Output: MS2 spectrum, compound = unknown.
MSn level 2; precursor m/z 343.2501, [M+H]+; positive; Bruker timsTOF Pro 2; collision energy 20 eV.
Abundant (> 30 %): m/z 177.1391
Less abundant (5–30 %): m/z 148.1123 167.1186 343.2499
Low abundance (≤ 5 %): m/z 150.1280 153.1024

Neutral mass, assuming [M+H]+: 343.2501 - 1.0073 = 342.2428 Da.
The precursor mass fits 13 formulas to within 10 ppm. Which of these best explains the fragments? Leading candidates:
C17H31FN4O2 -0.8 ppm, 100%
C18H35N2O2P -2.3 ppm, 100%
C20H30N4O +2.5 ppm, 100%
C13H27FN10 +7.0 ppm, 92%
C17H34N4OS -7.3 ppm, 100%
Candidate C20H30N4O preferred (+2.5 ppm, RDBE 8); candidates such as C17H31FN4O2 achieve the same coverage only with more heteroatom kinds.
Explaining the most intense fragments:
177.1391 C11H17N2+, loss of C9H14N2O
167.1186 C9H15N2O+, loss of C11H16N2
148.1123 C10H14N+, loss of C10H17N3O
The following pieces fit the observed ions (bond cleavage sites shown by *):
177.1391 *CNCc1cnccc1C(C)(C)C
167.1186 *C1CCOC1c1cnn(CC)c1
148.1123 *Cc1cnccc1C(C)(C)C
Pretty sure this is [(4-tert-butylpyridin-3-yl)methyl]({[(2S,3R)-2-(1-ethyl-1H-pyrazol-4-yl)oxolan-3-yl]methyl})amine, C20H30N4O, SMILES CCn1cc(C2OCCC2CNCc2cnccc2C(C)(C)C)cn1.
